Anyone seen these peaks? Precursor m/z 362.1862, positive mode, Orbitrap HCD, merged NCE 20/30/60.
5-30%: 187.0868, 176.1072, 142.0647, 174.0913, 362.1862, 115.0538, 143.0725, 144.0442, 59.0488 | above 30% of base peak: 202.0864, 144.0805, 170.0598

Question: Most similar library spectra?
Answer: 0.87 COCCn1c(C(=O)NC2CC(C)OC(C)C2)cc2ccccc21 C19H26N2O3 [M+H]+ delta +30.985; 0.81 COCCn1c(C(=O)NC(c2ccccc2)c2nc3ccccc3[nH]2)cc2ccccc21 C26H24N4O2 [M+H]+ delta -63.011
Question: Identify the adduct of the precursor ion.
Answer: [M+H]+
Question: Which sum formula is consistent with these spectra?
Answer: C22H23N3O2
Question: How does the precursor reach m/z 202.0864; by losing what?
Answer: C10H12N2
Question: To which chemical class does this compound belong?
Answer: Indoles and derivatives / Indolecarboxylic acids and derivatives
Question: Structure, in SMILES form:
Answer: COCCn1c(C(=O)NCCc2c[nH]c3ccccc23)cc2ccccc21
